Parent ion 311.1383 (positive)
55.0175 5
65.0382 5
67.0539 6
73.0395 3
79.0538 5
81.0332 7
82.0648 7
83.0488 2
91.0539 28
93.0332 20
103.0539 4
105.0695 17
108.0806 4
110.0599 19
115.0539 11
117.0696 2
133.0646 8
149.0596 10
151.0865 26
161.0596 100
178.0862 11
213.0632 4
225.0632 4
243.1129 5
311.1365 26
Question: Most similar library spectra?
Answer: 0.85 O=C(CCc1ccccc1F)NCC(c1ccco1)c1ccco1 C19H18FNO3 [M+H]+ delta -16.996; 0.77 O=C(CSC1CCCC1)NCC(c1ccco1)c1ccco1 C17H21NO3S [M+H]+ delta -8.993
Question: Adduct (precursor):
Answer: [M+H]+
Question: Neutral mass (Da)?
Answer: 310.1317
Question: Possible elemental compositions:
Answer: C13H19ClN6O (+0.4 ppm), C18H18N2O3 (-2.3 ppm), C11H15FN8O2 (+2.7 ppm), C9H20FN6O3P (-2.7 ppm), C8H19ClF4N6 (+4.6 ppm); 21 CHNOPSFCl formulas within 5 ppm
Question: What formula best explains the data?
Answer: C18H18N2O3
Question: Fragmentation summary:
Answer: 161.0596 C10H9O2+, 151.0865 C8H11N2O+, 110.0599 C6H8NO+, 93.0332 C6H5O+, 91.0539 C7H7+
Question: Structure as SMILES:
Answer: O=C(NCc1ccccc1)NCC(c1ccco1)c1ccco1
Question: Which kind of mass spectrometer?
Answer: Orbitrap ID-X
Question: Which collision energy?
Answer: merged NCE 15/20/30/60
